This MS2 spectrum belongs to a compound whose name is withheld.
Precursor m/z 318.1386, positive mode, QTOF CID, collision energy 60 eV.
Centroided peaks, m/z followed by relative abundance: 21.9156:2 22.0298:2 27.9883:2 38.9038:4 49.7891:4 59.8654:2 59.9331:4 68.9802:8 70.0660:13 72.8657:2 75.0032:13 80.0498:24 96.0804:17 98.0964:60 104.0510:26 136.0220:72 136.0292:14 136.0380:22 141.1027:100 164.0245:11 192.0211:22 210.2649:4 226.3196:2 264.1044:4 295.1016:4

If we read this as [M+H]+, the neutral should be 318.1386 - 1.0073 = 317.1313 Da.
formula_candidates=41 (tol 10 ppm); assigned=C15H19N5OS; error=+0.9 ppm; rdbe=9
Identify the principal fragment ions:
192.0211 C8H6N3OS+, loss of C7H14N2
141.1027 C7H13N2O+, loss of C8H7N3S
98.0964 C6H12N+, loss of C9H8N4OS
96.0804 C6H10N+, loss of C9H10N4OS
80.0498 C5H6N+, loss of C10H14N4OS
Cleavage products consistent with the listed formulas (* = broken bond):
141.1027 *C(=O)NC1CCN(C)CC1
98.0964 *C1CCN(C)CC1
96.0804 *C1CCN(C)CC1
80.0498 *C1CCN(*)CC1
Final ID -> CN1CCC(NC(=O)Nc2nc(-c3ccccc3)ns2)CC1 | C15H19N5OS
